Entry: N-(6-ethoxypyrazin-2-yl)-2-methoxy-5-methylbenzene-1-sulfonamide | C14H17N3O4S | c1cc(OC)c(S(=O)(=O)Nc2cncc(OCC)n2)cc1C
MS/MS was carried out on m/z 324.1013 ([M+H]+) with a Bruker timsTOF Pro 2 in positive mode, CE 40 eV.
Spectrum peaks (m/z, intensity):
185.027 15
139.075 15
139.022 19
137.060 19
124.051 11
111.043 51
109.065 14
93.071 35
91.055 100
84.033 20
83.049 16
77.039 26
CCS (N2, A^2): 178.1
